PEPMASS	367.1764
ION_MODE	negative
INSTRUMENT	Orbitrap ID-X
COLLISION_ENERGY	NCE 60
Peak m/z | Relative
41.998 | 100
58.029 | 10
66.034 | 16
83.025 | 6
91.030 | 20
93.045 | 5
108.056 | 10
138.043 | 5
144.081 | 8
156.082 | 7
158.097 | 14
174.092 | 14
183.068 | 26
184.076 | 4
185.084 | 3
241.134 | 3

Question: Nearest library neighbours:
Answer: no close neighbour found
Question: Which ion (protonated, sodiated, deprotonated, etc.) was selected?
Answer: [M-H]-
Question: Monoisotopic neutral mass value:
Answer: 368.1848
Question: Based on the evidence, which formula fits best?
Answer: C20H24N4O3
Question: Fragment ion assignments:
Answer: 91.030 C5H3N2-; 66.034 C4H4N-; 41.998 CNO-
Question: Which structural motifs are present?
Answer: amide, methoxy, benzene ring, indole, pyrrolidine
Question: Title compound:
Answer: 2-(7-ethyl-1H-indol-3-yl)-1-[(2R,4S)-4-methoxy-2-(5-methyl-1,3,4-oxadiazol-2-yl)pyrrolidin-1-yl]ethan-1-one
Question: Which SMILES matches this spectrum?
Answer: CCc1cccc2c(CC(=O)N3CC(OC)CC3c3nnc(C)o3)c[nH]c12
